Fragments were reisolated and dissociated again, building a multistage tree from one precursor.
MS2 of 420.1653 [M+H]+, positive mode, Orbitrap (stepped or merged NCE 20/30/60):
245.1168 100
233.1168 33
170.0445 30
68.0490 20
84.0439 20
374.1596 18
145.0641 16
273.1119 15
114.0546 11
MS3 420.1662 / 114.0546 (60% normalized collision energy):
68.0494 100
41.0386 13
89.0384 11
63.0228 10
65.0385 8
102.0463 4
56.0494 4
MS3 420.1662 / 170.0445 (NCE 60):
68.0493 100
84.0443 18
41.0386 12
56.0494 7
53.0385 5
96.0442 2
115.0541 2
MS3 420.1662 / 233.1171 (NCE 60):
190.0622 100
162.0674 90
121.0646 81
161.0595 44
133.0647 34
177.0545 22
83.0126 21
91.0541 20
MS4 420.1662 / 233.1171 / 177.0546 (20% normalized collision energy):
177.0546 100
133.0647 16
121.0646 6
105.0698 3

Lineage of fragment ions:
C21H26NO8+, minus C16H18O6 gives C5H8NO2+
C21H26NO8+, minus C14H18O4 gives C7H8NO4+
C21H26NO8+, minus C7H9NO5 gives C14H17O3+, minus C4H8 gives C10H9O3+
Q: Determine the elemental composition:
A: C21H25NO8
Q: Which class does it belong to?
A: Carboxylic acids and derivatives / Amino acids, peptides, and analogues
Q: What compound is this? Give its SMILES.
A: CCCCc1cc(=O)oc2c(C)c(OCC(=O)NC(CCC(=O)O)C(=O)O)ccc12
Q: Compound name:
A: EiM07-16978
